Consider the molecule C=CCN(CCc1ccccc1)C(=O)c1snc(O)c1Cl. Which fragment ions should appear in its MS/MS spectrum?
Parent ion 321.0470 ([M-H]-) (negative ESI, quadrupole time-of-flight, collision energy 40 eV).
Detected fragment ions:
picco 73.9709 int. 53
picco 110.0080 int. 2
picco 132.9393 int. 100
picco 138.0013 int. 4
picco 146.9542 int. 11
picco 152.9749 int. 18
picco 179.9978 int. 3
picco 181.0073 int. 18
picco 188.9525 int. 21
picco 200.0149 int. 2
picco 216.9849 int. 19
picco 321.0480 int. 34
